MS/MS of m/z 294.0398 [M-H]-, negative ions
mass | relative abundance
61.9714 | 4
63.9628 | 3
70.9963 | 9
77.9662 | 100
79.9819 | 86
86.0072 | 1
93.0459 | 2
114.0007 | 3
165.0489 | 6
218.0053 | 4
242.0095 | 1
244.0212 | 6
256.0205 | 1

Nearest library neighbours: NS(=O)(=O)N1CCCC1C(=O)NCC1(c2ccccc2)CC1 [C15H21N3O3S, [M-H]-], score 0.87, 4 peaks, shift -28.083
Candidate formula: C9H14FN3O3S2
IHD? 4
Output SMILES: Cc1nc(N2CC(F)CC2CO)sc1S(N)(=O)=O
Instrument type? Bruker timsTOF Pro 2
Which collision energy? 40 eV
CCS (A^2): 165.9
